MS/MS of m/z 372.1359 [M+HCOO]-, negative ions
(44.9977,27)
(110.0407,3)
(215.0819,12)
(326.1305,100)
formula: C18H18FN3O2
precursor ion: C19H19FN3O4-
fragments: 326.1305 C18H17FN3O2-; 215.0819 C12H11N2O2-; 110.0407 C6H5FN-
neutral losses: CH2O2 (formic acid from the adduct) to 326.1305
smiles: O=C(Nc1cccc(F)c1)NC1CCCN(c2ccccc2)C1=O
instrument: Orbitrap ID-X
collision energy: 15% (normalized)
